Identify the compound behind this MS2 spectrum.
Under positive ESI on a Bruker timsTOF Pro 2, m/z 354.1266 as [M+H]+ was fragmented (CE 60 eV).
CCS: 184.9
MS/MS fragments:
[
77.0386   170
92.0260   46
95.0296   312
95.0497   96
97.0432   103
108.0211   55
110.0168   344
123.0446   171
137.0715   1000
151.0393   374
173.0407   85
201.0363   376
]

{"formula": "C16H17F2N3O4", "smiles": "COc1ccc(C(=O)NCc2cc3n(n2)CCCO3)cc1OC(F)F"}
